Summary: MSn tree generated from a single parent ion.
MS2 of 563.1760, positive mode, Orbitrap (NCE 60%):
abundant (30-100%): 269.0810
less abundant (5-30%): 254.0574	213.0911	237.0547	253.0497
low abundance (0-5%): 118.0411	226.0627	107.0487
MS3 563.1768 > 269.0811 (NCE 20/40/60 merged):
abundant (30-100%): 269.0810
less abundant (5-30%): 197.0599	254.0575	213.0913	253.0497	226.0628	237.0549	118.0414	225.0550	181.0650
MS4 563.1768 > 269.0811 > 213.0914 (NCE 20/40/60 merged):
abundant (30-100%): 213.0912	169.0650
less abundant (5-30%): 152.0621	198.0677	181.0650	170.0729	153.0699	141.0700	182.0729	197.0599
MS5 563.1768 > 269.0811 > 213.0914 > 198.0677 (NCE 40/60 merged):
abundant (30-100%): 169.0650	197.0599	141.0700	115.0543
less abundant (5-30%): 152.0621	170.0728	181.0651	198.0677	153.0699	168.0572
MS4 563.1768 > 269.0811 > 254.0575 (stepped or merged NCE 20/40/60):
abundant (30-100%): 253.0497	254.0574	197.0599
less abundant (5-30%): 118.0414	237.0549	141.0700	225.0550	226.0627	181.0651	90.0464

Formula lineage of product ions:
C27H31O13+ -(C11H18O9)-> C16H13O4+ -(C2O2)-> C14H13O2+ -(CH3)-> C13H10O2+
C27H31O13+ -(C11H18O9)-> C16H13O4+ -(CH3)-> C15H10O4+
Q: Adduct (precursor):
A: [M+H]+
Q: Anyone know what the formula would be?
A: C27H30O13
Q: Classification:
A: Phenylpropanoids and polyketides > Isoflavonoids > Isoflavonoid O-glycosides
Q: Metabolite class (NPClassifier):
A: Shikimates and Phenylpropanoids / Isoflavonoids
Q: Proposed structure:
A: COc1ccc(-c2coc3cc(OC4OC(COC5OCC(O)(CO)C5O)C(O)C(O)C4O)ccc3c2=O)cc1
Q: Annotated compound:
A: 4'-Methoxy-7-[6-O-D-apio-beta-D-furanosyl-beta-D-glucopyranosyloxy]isoflavone
